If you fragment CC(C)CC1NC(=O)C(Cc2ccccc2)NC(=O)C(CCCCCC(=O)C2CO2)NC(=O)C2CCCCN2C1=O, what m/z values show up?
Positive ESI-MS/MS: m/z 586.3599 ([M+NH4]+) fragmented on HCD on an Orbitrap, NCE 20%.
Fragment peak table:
569.334:100 309.181:44 372.229:34 84.081:33 225.160:21 170.118:20 456.250:19 458.265:13 541.339:11 345.182:10 551.323:6 281.187:6 440.256:5 317.187:3 197.165:2
